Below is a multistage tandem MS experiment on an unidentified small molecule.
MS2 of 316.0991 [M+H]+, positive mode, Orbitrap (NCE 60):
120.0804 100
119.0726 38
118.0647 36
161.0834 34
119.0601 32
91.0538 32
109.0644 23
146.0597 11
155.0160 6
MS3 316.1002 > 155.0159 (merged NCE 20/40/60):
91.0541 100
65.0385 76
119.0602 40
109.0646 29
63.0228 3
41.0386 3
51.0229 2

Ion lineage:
C17H18NO3S+ -(C10H11NO)-> C7H7O2S+
Empirical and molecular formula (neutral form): C17H17NO3S. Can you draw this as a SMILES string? Cc1ccc(S(=O)(=O)CC(=O)N2CCc3ccccc32)cc1.
